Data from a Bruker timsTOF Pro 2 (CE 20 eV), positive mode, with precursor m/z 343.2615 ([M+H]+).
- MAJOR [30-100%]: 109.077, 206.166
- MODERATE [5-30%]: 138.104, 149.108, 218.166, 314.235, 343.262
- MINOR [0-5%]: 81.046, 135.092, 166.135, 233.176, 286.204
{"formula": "C19H30N6", "fragments": "314.235 C18H28N5+; 206.166 C12H20N3+; 149.108 C9H13N2+; 138.104 C7H12N3+; 109.077 C6H9N2+", "groups": "secondary amine, tertiary amine, piperidine, pyrazole", "smiles": "CCn1cc(CNCC2CCCN(C3CC3)C2c2ccnn2C)cn1"}
